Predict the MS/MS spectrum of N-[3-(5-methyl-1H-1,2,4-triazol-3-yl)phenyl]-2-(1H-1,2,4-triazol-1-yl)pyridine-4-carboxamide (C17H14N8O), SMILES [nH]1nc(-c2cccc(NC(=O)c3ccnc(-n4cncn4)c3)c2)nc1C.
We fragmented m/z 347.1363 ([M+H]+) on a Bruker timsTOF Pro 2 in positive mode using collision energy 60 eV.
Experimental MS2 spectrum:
118.0404=100
91.0297=85 C5H3N2+
201.0776=58 C10H9N4O+
145.0488=56
119.0481=36
276.0887=35 C15H10N5O+
147.0796=33
155.0606=29
220.0511=28
237.0771=26
220.0747=24
192.0565=23
193.0631=22
204.0561=21
194.0693=19
